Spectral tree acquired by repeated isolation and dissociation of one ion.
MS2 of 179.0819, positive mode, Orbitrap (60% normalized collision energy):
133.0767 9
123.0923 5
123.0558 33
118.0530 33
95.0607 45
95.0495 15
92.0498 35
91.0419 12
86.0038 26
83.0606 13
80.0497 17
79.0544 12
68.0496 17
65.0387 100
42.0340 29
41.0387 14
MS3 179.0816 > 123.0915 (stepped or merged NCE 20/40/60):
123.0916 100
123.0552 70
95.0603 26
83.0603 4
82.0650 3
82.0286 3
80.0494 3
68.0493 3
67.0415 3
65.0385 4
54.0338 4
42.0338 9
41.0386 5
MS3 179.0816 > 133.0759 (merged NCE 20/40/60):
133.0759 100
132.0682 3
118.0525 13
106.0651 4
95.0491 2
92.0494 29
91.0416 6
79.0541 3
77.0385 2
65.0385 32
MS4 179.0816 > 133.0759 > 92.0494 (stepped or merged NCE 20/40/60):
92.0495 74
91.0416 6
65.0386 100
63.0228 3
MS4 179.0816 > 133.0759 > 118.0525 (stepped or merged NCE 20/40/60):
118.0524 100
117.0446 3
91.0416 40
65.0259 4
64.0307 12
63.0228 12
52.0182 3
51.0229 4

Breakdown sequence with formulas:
C9H11N2O2+ -(C2O2)-> C7H11N2+
C9H11N2O2+ -(CH2O2)-> C8H9N2+ -(C2H3N)-> C6H6N+
C9H11N2O2+ -(CH2O2)-> C8H9N2+ -(CH3)-> C7H6N2+
State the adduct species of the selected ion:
[M+H-H2O]+
Based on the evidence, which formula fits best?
C9H12N2O3
Q: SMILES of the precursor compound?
Cn1cc(C(=O)O)c(C2CCOC2)n1
